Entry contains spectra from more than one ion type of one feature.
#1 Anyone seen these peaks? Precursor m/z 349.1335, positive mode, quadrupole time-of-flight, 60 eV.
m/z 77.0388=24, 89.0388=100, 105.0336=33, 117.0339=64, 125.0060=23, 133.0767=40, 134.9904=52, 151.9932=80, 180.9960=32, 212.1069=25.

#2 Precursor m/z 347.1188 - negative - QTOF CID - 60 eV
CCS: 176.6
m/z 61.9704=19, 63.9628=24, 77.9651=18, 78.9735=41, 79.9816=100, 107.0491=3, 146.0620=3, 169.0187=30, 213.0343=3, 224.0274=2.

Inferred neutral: 348.1262 from 349.1335 as [M+H]+; 348.1261 from 347.1188 as [M-H]-
Q: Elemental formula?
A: C16H20N4O3S
Q: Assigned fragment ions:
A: from the [M-H]- precursor, 79.9816 H2NO2S-; 78.9735 HNO2S-; 77.9651 NO2S-; 63.9628 O2S-; 61.9704 NOS-
Q: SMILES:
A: Cc1ccc(C(=O)N2CCCC2c2cnn(C)c2)cc1S(N)(=O)=O
Q: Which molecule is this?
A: 2-methyl-5-[2-(1-methyl-1H-pyrazol-4-yl)pyrrolidine-1-carbonyl]benzene-1-sulfonamide
